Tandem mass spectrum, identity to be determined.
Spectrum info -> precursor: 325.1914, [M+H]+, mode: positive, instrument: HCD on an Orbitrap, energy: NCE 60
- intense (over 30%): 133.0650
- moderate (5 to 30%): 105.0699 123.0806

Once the [M+H]+ adduct is accounted for, M = 325.1914 - 1.0073 = 324.1841 Da.
Taking C20H24N2O2 from the 14 candidates at 5 ppm (+1.1 ppm error, RDBE 10).
The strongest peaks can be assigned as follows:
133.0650 C9H9O+, loss of C11H16N2O
105.0699 C8H9+, loss of C12H16N2O2
Fragment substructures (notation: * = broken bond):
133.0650 *C(=O)c1cc(C)ccc1C
105.0699 *c1cc(C)ccc1C
The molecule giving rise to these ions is Cc1ccc(C)c(C(=O)N2CCCC(COc3ccncc3)C2)c1 (C20H24N2O2).
